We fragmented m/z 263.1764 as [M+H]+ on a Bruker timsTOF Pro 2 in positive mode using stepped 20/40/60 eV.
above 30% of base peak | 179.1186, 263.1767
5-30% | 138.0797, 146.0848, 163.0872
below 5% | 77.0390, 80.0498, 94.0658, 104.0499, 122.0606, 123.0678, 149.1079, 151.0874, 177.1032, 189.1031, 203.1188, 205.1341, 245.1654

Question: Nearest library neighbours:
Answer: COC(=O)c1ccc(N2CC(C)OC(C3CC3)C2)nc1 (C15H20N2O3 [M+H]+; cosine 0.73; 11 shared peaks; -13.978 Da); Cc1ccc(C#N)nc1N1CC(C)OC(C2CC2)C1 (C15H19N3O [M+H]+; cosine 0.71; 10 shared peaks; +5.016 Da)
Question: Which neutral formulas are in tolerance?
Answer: C8H22N8S (+1.2 ppm), C15H22N2O2 (+3.8 ppm), C8H19FN8O (+9.7 ppm); 8 CHNOPSFCl formulas within 10 ppm
Question: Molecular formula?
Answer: C15H22N2O2
Question: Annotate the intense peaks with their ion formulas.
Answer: 179.1186 C10H15N2O+, 163.0872 C9H11N2O+, 138.0797 C7H10N2O+
Question: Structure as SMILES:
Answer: Cc1cc(CO)cc(N2CC(C)OC(C3CC3)C2)n1
